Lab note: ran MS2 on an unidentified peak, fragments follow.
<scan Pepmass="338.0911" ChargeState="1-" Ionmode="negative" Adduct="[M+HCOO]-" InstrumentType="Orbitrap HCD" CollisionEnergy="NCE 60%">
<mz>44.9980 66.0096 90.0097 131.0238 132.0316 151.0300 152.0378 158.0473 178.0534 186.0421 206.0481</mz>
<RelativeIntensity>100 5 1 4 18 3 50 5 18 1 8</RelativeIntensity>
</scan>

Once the [M+HCOO]- adduct is accounted for, M = 338.0911 - 44.9982 = 293.0929 Da.
Searched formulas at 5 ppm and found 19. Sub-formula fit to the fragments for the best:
C13H16N3O3P -0.1 ppm, 87%
C12H12FN5O3 +1.6 ppm, 100%
C10H14F3N5S +2.4 ppm, 92%
C7H16ClN9S -3.0 ppm, 87%
C10H17FN3O4P -4.0 ppm, 85%
Given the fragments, C12H12FN5O3 is the most plausible formula (+1.6 ppm; RDBE 9).
Assign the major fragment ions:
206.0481 C8H5FN5O-, loss of C5H8O4
178.0534 C7H5FN5-, loss of C6H8O5
158.0473 C7H4N5-, loss of C6H9FO5
152.0378 C5H3FN5-, loss of C8H10O5
132.0316 C5H2N5-, loss of C8H11FO5
131.0238 C5HN5-, loss of C8H12FO5
Structural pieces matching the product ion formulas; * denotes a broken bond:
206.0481 *C(O)CC(*)n1cnc2c(N)nc(F)nc21
178.0534 *CC(*)n1cnc2c(N)nc(F)nc21
152.0378 *n1cnc2c(N)nc(F)nc21
132.0316 *c1nc(N)c2ncn(*)c2n1
Confirmed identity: Islatravir, C12H12FN5O3, C(O)C1(C#C)OC(n2cnc3c(N)nc(F)nc32)CC1O
